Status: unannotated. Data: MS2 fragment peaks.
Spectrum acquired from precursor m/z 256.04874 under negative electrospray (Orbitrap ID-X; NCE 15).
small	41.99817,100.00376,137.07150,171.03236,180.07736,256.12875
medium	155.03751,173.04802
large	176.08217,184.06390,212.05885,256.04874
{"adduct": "[M-H]-", "fragments": "212.05885 C9H11ClN3O-, 184.06390 C8H11ClN3-, 176.08217 C9H10N3O-, 171.03236 C7H8ClN2O-, 155.03751 C7H8ClN2-", "neutral_losses": "CO2 (carbon dioxide) to 212.05885", "formula": "C10H12ClN3O3", "rdbe": "6", "groups": "carboxylic acid, amide, pyrimidine, aryl chloride", "smiles": "CC(C)c1ncc(Cl)c(C(=O)NCC(=O)O)n1"}
